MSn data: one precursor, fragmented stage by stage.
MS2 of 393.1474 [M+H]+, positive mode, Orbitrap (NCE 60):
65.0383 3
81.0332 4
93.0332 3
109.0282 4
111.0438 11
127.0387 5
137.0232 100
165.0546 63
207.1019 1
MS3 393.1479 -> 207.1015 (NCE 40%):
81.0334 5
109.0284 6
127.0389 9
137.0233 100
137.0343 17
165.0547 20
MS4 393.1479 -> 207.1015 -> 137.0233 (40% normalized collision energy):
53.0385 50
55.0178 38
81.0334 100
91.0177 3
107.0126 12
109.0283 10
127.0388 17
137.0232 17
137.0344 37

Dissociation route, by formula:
C19H25N2O5S+ -(C7H10N2O2S)-> C12H15O3+
1. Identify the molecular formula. C19H24N2O5S
2. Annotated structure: CCCOc1ccc(C(=O)Nc2cccc(NS(C)(=O)=O)c2)cc1OCC
